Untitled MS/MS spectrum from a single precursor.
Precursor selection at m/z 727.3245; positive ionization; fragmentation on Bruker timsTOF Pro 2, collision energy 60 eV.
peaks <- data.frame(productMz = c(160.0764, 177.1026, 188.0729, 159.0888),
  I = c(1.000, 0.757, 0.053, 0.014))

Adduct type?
[2M+H]+
Uncharged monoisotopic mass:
363.1583
Assign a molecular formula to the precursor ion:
C42H43N6O6+
Assign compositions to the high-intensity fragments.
177.1026 C10H13N2O+, 160.0764 C10H10NO+
Propose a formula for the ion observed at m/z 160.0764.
C10H10NO+
Formula:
C21H21N3O3
Number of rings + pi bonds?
13
Can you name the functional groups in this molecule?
amide; lactam; methoxy; benzene ring; indole
Structural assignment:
C1CCC(=O)N1c1ccccc1NC(=O)Cc1c[nH]c2ccc(OC)cc12
What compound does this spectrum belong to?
2-(5-methoxy-1H-indol-3-yl)-N-[2-(2-oxopyrrolidin-1-yl)phenyl]acetamide
